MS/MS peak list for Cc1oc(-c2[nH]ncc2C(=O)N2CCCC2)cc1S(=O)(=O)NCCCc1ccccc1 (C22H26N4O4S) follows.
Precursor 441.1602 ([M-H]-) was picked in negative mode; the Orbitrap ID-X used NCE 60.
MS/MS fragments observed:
[pic 63.9618 / 100 O2S-, pic 64.9697 / 82 HO2S-, pic 164.0820 / 10 C8H10N3O-, pic 172.0270 / 38, pic 198.0587 / 15 C9H12NO2S-, pic 202.0978 / 37 C11H12N3O-, pic 242.0924 / 30 C13H12N3O2-, pic 244.1081 / 10 C13H14N3O2-]
